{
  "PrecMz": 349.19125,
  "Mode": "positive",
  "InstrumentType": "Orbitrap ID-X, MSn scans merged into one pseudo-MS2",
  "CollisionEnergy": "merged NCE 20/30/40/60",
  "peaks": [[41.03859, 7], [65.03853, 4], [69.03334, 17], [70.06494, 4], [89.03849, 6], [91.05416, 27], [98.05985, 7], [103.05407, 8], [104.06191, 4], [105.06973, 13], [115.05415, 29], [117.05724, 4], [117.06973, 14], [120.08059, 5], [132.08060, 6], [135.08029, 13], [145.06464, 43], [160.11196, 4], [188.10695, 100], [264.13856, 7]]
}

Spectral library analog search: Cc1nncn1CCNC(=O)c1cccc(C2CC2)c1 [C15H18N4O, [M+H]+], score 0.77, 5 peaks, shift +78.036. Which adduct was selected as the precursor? [M+H]+. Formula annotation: C22H24N2O2. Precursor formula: C22H25N2O2+. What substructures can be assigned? amide, lactam, benzene ring. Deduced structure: c12c(cccc1C(=O)NCc1ccc(CN3CCCC3=O)cc1)CCC2.
